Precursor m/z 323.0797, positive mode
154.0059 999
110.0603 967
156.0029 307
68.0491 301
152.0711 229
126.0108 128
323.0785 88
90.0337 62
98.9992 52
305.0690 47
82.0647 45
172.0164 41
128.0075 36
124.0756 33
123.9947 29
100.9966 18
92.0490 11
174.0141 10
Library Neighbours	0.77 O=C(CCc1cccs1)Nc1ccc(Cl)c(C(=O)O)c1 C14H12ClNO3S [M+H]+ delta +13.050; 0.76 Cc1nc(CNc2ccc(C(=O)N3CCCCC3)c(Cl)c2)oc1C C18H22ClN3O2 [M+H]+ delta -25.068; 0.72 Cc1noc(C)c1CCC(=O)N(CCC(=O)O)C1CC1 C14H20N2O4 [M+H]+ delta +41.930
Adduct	[M+H]+
Formula	C15H15ClN2O4
Fragments	154.0059 C7H5ClNO+, 110.0603 C6H8NO+, 68.0491 C4H6N+
Smiles	Cc1noc(C)c1CCC(=O)Nc1cc(Cl)ccc1C(=O)O
Name	4-chloro-2-[3-(3,5-dimethyl-1,2-oxazol-4-yl)propanamido]benzoic acid
Instrument	Bruker timsTOF Pro 2
Collision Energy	20/40/60 eV combined
Ccs	176.4
